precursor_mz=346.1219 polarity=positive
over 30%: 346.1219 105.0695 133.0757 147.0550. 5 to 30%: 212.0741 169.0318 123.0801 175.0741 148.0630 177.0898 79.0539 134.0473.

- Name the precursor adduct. [M+H]+
- Possible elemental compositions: C17H19N3O3S (-0.3 ppm), C10H19N9OS2 (-2.2 ppm), C10H13F6N7 (+2.8 ppm), C12H22F3N3OS2 (-2.9 ppm), C10H16FN9O2S (+4.2 ppm); 37 CHNOPSFCl formulas within 5 ppm
- What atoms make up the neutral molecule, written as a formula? C17H19N3O3S
- Structure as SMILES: Cc1ccc(S(=O)(=O)NCCn2cc(-c3ccco3)cn2)cc1C
- Which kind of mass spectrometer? Orbitrap ID-X
- Collision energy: stepped or merged NCE 20/30/60
